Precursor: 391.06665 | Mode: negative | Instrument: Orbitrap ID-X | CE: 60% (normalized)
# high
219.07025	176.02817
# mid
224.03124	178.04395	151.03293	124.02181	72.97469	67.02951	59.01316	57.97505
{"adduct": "[M+Cl]-", "formula": "C14H20N4O3S2", "smiles": "Cc1sc2nc(SCC(=O)NCCOCCO)nc(N)c2c1C"}
